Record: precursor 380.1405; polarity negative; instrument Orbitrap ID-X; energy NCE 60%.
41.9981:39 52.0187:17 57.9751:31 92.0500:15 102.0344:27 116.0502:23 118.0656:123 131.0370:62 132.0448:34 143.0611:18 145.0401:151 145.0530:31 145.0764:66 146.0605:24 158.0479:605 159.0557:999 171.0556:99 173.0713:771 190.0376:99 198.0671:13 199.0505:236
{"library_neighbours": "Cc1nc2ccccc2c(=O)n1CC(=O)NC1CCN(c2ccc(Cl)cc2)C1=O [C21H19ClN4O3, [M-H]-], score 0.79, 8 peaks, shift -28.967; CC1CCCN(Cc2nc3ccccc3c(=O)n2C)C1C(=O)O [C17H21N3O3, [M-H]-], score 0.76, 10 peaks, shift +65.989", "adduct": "[M-H]-", "neutral_mass": "381.1489", "formula": "C21H20FN3O3", "smiles": "COc1cc2c(cc1F)CCC2NC(=O)Cn1c(C)nc2ccccc2c1=O"}
